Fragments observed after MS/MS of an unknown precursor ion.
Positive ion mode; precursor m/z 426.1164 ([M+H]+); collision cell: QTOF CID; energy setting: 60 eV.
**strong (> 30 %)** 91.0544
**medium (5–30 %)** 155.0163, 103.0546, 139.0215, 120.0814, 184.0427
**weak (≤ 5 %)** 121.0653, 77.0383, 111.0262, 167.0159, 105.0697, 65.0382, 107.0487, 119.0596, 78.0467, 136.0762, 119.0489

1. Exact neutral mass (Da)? 425.1079
2. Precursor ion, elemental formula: C18H24N3O5S2+
3. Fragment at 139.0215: C7H7OS+
4. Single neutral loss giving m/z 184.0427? C10H14N2O3S
5. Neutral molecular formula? C18H23N3O5S2
6. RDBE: 9
7. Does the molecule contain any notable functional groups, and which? amide, sulfonamide, benzene ring
8. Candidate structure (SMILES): S(N)(=O)(=O)c1ccc(CCNC(=O)CCNS(=O)(=O)c2ccc(C)cc2)cc1
9. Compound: 3-(4-methylbenzenesulfonamido)-N-[2-(4-sulfamoylphenyl)ethyl]propanamide
